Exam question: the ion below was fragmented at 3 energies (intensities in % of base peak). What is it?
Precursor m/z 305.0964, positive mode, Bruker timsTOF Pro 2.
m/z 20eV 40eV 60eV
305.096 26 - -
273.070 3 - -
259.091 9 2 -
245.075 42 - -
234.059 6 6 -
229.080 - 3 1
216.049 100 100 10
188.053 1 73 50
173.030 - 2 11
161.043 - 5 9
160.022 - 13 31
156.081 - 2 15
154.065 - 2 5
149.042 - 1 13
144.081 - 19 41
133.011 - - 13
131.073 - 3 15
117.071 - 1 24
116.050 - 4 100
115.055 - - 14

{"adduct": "[M+H]+", "fragments": "245.075 C13H13N2OS+, 216.049 C12H10NOS+, 188.053 C11H10NS+, 173.030 C10H7NS+, 160.022 C9H6NS+", "formula": "C15H16N2O3S", "smiles": "c1cc(-c2nc(C(=O)NCC(=O)OC)cs2)ccc1CC"}
